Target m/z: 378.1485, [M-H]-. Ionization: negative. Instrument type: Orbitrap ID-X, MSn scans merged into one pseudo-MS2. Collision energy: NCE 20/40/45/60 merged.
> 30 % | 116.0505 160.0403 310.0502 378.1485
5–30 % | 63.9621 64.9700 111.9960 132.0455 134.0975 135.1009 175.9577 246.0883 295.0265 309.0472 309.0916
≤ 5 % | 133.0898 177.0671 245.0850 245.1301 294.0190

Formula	C18H25N3O4S
Smiles	O=C(NCC(=O)N1CCN(C2CCS(=O)(=O)CC2)CC1)c1ccccc1
